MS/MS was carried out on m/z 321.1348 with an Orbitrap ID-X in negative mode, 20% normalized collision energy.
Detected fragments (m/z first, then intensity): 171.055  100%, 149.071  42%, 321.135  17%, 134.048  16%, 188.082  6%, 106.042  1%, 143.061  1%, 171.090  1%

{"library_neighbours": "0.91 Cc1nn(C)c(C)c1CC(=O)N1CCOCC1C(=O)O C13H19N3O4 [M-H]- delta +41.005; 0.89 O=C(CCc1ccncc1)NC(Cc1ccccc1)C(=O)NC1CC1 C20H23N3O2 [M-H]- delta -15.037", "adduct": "[M-H]-", "neutral_mass": "322.1430", "formula": "C18H18N4O2", "groups": "amide, methoxy, benzene ring, imidazole", "smiles": "COc1ccc(C=NNC(=O)CCc2nc3ccccc3[nH]2)cc1"}
